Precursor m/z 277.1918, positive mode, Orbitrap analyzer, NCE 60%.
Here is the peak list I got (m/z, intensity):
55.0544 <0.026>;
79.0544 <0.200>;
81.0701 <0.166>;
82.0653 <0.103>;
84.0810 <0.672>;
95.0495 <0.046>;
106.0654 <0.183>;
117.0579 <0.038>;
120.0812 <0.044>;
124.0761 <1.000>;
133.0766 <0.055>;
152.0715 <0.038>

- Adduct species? [M+H]+
- PRECURSOR_FORMULA: C16H25N2O2+
- What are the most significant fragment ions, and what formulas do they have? 124.0761 C7H10NO+, 84.0810 C5H10N+, 79.0544 C6H7+
- What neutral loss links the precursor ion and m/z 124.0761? C9H15NO
- Identify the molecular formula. C16H24N2O2
- Predicted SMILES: CCOC1CCCCC1NC(=O)c1ncc(C)cc1C
